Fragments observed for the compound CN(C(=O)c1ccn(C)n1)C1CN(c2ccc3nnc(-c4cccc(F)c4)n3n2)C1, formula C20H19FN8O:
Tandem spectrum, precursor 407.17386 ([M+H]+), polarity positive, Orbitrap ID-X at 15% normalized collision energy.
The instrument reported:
Tall (above 30% of base peak) at m/z 407.17352.
Medium (5-30%) at m/z 166.09757 242.08359 268.09921.
Short (below 5%) at m/z 109.03957 193.10828 325.12039.
